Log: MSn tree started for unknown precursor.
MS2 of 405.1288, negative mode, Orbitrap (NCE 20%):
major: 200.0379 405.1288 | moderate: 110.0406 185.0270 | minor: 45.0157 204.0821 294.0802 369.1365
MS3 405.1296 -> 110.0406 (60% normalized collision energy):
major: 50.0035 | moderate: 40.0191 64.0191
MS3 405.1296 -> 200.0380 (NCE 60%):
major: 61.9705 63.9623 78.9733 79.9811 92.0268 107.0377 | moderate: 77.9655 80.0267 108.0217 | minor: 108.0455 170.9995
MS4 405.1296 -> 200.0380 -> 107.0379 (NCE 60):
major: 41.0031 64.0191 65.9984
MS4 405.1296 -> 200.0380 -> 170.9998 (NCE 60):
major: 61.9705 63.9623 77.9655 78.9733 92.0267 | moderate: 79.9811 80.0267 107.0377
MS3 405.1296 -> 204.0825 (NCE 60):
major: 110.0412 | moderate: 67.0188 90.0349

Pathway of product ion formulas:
C20H22FN2O4S- -(C14H17NO4S)-> C6H5FN-
C20H22FN2O4S- -(C12H12FNO)-> C8H10NO3S- -(C2H5O2S)-> C6H5NO-
C20H22FN2O4S- -(C12H12FNO)-> C8H10NO3S- -(C2H5)-> C6H5NO3S-
C20H22FN2O4S- -(C8H11NO3S)-> C12H11FNO-
Identify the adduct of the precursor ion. [M-H]-. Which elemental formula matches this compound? C20H23FN2O4S. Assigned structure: CCOc1cccc(S(=O)(=O)N2CCC(C(=O)Nc3ccc(F)cc3)CC2)c1.
